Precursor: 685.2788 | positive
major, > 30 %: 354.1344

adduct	[2M+Na]+
neutral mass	331.1445
formula	C16H18FN5O2
precursor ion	C32H36F2N10NaO4+
instrument	Bruker timsTOF Pro 2
collision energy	40 eV
ccs	272.0
